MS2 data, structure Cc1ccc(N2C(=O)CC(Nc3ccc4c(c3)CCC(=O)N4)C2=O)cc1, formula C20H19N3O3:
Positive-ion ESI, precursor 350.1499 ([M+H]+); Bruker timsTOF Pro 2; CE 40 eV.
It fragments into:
> 30 % at m/z 162.0794 [C9H10N2O+].
5–30 % at m/z 134.0844 [C8H10N2+]; 133.0765 [C8H9N2+].
≤ 5 % at m/z 215.0824 [C12H11N2O2+]; 107.0734 [C7H9N+]; 173.0715 [C10H9N2O+].
Collision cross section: 194.1
